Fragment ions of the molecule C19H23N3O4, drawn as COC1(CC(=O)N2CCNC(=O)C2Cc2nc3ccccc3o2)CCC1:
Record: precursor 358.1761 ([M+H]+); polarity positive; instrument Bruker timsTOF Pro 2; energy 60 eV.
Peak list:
strong (>30%): 172.0407 144.0452 134.0607
medium (5-30%): 171.0564 116.0501 99.0558 95.0499 93.0339 85.0652 71.0611
weak (<5%): 215.0824 89.0394
Collision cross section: 184.5
